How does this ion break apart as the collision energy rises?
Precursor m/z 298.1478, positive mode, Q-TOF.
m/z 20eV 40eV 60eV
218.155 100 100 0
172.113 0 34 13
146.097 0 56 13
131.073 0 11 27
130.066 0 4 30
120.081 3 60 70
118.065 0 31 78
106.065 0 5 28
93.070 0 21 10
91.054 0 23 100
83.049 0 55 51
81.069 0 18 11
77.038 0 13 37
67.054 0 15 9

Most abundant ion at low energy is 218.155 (C14H20NO+); at high energy it is 91.054 (C7H7+).
{"adduct": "[M+H]+", "fragments": "218.155 C14H20NO+; 172.113 C12H14N+; 146.097 C10H12N+; 131.073 C9H9N+; 130.066 C9H8N+; 120.081 C8H10N+; 118.065 C8H8N+; 106.065 C7H8N+", "formula": "C15H23NO3S", "smiles": "CS(=O)(=O)Cc1ccccc1NCCC1CCOCC1"}
